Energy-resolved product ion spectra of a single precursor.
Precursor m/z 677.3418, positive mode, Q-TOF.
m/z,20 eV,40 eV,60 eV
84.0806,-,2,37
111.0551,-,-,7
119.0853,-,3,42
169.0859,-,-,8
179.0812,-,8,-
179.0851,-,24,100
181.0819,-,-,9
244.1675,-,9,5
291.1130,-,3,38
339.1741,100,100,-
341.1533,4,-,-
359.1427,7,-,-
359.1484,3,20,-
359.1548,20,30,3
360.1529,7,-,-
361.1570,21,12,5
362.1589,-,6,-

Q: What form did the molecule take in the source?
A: [2M+H]+
Q: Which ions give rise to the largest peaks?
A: 179.0851 C6H15N2O2S+, 119.0853 C9H11+, 84.0806 C5H10N+
Q: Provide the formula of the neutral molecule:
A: C17H26N2O3S
Q: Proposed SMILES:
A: c1c(C)ccc(CCC(=O)N2CCCC(S(=O)(=O)NC)C2)c1C
Q: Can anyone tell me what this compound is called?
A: 1-[3-(2,4-dimethylphenyl)propanoyl]-N-methylpiperidine-3-sulfonamide
